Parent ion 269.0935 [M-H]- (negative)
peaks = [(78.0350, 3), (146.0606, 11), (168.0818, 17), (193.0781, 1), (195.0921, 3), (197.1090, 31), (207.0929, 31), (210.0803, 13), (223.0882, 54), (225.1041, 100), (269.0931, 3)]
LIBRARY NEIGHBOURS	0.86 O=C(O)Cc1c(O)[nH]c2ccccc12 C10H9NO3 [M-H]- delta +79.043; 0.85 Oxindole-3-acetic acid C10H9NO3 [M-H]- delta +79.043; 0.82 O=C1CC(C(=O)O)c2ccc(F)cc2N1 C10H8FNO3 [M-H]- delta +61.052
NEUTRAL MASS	270.1004
FORMULA	C15H14N2O3
FRAGMENTS	225.1041 C14H13N2O-, 223.0882 C14H11N2O-, 210.0803 C13H10N2O-, 207.0929 C14H11N2-, 197.1090 C13H13N2-
SMILES	Cc1ccc(N(C)C(=O)c2cccnc2)c(C(=O)O)c1
INSTRUMENT	Bruker timsTOF Pro 2
COLLISION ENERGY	20 eV
CCS	162.1
